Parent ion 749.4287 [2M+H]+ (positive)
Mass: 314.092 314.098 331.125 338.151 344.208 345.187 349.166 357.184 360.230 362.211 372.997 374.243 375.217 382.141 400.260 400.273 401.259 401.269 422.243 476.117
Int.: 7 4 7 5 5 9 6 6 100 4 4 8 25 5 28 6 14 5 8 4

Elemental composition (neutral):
C23H26N4O
SMILES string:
Cc1cc(C)n(Cc2cccc(C(=O)N3CC(N)C(c4ccccc4)C3)c2)n1
Name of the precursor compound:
(3S,4R)-1-{3-[(3,5-dimethyl-1H-pyrazol-1-yl)methyl]benzoyl}-4-phenylpyrrolidin-3-amine
Which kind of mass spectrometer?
Bruker timsTOF Pro 2
Energy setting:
stepped 20/40 eV
CCS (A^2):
270.6
